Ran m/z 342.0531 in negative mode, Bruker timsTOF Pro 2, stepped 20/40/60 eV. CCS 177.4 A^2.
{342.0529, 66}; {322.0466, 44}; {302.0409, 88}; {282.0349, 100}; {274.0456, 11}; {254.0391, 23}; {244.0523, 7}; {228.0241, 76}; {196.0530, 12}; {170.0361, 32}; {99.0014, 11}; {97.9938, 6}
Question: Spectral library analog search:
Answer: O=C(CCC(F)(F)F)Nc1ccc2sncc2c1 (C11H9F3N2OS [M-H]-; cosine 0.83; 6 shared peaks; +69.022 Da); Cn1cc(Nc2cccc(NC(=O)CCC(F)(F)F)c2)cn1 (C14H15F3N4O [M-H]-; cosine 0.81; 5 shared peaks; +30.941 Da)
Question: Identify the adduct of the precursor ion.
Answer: [M-H]-
Question: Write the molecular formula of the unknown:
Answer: C14H12F3N3O2S
Question: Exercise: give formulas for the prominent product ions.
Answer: 322.0466 C14H10F2N3O2S-, 302.0409 C14H9FN3O2S-, 282.0349 C14H8N3O2S-, 274.0456 C13H9FN3OS-, 254.0391 C13H8N3OS-, 228.0241 C11H6N3OS-
Question: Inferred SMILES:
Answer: O=C(CCC(F)(F)F)Nc1ccc(C(=O)Nc2nccs2)cc1
